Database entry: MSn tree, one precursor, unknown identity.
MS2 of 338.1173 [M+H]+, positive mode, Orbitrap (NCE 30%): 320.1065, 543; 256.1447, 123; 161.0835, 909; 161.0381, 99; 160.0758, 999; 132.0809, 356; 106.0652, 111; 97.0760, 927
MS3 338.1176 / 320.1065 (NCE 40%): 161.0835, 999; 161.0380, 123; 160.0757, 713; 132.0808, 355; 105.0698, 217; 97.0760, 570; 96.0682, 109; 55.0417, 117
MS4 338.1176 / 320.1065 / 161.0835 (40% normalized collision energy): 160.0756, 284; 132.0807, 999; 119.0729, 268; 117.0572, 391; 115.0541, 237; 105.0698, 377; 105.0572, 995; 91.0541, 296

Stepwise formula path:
C15H20N3O4S+, minus H2O gives C15H18N3O3S+, minus C5H7N2O2S gives C10H11NO+
Neutral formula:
C15H19N3O4S
Proposed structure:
Cc1cnn(C)c1S(=O)(=O)Nc1ccc(CCCC(=O)O)cc1
